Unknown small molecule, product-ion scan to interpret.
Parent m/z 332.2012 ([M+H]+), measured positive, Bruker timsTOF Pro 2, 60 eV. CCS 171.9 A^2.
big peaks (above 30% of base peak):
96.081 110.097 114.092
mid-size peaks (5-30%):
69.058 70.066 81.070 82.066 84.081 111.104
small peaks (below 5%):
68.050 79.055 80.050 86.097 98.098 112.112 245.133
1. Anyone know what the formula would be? C15H29N3O3S
2. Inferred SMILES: O=S(=O)(C1CCN(CCN2CCOCC2)CC1)N1CCCC1
3. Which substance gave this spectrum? 4-{2-[4-(pyrrolidine-1-sulfonyl)piperidin-1-yl]ethyl}morpholine
